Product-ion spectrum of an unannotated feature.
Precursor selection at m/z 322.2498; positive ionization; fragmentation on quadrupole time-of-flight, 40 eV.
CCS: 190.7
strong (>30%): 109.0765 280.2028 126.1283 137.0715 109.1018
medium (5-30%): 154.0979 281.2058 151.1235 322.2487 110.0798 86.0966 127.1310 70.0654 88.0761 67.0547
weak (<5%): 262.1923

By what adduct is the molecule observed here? [M+H]+. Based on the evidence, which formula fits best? C18H31N3O2. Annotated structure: Cc1nn(C(C)C)c(C)c1CC(=O)NC1CC(C)(C)OC1(C)C. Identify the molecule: 2-[3,5-dimethyl-1-(propan-2-yl)-1H-pyrazol-4-yl]-N-(2,2,5,5-tetramethyloxolan-3-yl)acetamide.
